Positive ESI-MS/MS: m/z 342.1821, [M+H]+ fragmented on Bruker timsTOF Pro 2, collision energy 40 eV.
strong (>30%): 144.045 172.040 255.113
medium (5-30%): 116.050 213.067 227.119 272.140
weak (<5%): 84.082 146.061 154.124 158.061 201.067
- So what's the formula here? C19H23N3O3
- Annotated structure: CC(C)C(=O)NC1CCCN(C(=O)c2cc(O)nc3ccccc23)C1
